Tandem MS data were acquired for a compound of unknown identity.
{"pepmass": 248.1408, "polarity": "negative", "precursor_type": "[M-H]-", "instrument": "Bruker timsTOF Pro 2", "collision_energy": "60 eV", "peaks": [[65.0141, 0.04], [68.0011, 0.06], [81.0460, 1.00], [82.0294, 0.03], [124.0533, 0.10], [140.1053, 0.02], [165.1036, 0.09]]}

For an [M-H]- ion, the uncharged species has mass 248.1408 + 1.0073 = 249.1481 Da.
Candidates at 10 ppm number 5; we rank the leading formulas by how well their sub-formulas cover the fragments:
C13H19N3O2 +1.4 ppm, 98%
C8H20ClN7 +4.8 ppm, 92%
C11H24NO3P -5.2 ppm, 91%
C10H20FN3O3 -3.2 ppm, 89%
C12H24ClNO2 -5.9 ppm, 14%
C13H19N3O2 was retained as the molecular formula: +1.4 ppm, RDBE 6, best fragment agreement.
Observed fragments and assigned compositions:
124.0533 C5H6N3O-, loss of C8H12O
82.0294 C4H4NO-, loss of C9H14N2O
81.0460 C4H5N2-, loss of C9H13NO2
65.0141 C3HN2-, loss of C10H17NO2
With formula C13H19N3O2, the structure that explains the spectrum is Cc1cc(NC(=O)C2CCCCCC2)nc(=O)[nH]1.
